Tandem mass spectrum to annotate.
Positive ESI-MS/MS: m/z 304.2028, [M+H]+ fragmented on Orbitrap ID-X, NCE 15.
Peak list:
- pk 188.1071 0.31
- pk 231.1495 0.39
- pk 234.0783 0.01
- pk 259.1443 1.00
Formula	C17H25N3O2
Smiles	CC(NC(=O)N1CCCC1Cc1ccccc1)C(=O)N(C)C
